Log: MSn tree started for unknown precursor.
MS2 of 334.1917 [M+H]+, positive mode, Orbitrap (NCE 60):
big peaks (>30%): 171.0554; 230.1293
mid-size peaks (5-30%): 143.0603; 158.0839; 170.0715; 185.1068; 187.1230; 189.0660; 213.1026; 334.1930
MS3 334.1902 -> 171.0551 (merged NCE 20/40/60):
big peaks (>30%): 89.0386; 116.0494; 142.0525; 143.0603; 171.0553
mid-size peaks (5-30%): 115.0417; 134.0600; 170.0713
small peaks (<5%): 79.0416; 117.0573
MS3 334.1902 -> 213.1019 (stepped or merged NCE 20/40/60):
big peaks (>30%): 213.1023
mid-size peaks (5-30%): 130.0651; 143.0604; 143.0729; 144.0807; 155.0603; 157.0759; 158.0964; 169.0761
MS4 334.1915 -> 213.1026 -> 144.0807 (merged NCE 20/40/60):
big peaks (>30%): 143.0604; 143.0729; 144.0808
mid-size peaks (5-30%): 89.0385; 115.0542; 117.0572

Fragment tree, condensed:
C21H24N3O+ -(C11H17N)-> C10H7N2O+
C21H24N3O+ -(C8H11N)-> C13H13N2O+
Formula	C21H23N3O
Smiles	c1(-c2ccncc2)cc(C(=O)NC(C)c2ccccc2)n(CCC)c1
Name	N-(1-PHENYLETHYL)-1-PROPYL-4-(PYRIDIN-4-YL)-1H-PYRROLE-2-CARBOXAMIDE
